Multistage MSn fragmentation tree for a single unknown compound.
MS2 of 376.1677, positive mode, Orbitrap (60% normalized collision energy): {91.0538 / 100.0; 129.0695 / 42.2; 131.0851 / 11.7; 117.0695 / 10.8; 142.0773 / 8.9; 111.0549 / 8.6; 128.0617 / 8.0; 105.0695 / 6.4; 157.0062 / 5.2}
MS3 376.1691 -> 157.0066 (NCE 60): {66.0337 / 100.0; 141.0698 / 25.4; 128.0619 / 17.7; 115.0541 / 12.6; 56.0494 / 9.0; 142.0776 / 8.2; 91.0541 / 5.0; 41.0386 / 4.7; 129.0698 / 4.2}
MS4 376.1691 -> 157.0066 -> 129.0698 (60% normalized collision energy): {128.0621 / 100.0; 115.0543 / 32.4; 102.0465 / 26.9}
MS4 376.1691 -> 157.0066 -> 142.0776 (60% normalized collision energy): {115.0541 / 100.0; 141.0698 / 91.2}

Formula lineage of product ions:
C19H26N3O3S+ -(C14H21NO)-> C5H5N2O2S+
Which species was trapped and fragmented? [M+H]+. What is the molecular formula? C19H25N3O3S. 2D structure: n1cc(S(=O)(=O)N(C)C)ccc1NCC1(c2ccccc2)CCOCC1.
